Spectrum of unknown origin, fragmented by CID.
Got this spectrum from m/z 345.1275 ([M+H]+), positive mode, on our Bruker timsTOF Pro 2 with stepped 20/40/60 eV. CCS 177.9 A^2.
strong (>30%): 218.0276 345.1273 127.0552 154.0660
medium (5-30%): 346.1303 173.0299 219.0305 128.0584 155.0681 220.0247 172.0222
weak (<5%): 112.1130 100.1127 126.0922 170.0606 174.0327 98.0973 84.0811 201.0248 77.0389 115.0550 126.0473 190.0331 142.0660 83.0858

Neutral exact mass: 344.1195. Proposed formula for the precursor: C18H21N2O3S+. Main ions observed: 218.0276 C11H8NO2S+; 173.0299 C10H7NS+; 172.0222 C10H6NS+; 154.0660 C11H8N+; 127.0552 C10H7+; 126.0922 C7H12NO+; 112.1130 C7H14N+; 100.1127 C6H14N+. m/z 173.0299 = C10H7NS+. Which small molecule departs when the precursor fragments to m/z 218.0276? C7H13NO. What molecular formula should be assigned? C18H20N2O3S. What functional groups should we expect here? amide; aniline nitrogen; sulfonamide; benzene ring; piperidine. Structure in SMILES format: CC1CCCN(C(=O)CN2c3cccc4cccc(c34)S2(=O)=O)C1.
